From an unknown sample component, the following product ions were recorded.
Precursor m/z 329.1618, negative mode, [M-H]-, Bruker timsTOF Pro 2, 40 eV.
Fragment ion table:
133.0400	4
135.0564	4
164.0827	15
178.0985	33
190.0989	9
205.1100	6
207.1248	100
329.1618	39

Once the [M-H]- adduct is accounted for, M = 329.1618 + 1.0073 = 330.1691 Da.
Of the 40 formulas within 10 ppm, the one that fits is C17H22N4O3 (-0.3 ppm, RDBE 9).
Peak-by-peak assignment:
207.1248 C10H15N4O-, loss of C7H6O2
205.1100 C10H13N4O-, loss of C7H8O2
190.0989 C10H12N3O-, loss of C7H9NO2
178.0985 C9H12N3O-, loss of C8H9NO2
164.0827 C8H10N3O-, loss of C9H11NO2
The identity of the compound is Cc1coc(C)c1C(=O)N1CCC(c2cc(O)nc(N(C)C)n2)C1, formula C17H22N4O3.
A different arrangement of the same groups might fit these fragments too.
